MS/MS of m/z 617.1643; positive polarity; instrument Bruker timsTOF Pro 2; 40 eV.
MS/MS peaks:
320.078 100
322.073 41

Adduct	[2M+Na]+
Formula	C13H16ClN3O3
